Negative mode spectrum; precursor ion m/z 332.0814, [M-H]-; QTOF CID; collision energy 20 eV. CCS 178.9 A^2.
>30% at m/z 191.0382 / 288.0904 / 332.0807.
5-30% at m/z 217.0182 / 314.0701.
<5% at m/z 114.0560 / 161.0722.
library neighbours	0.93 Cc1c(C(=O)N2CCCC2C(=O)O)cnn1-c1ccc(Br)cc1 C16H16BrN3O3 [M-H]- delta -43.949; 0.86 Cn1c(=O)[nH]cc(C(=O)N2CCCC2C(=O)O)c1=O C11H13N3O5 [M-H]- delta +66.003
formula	C16H16ClN3O3
smiles	Cc1c(C(=O)N2CCCC2C(=O)O)cnn1-c1cccc(Cl)c1
name	(2R)-1-[1-(3-chlorophenyl)-5-methyl-1H-pyrazole-4-carbonyl]pyrrolidine-2-carboxylic acid
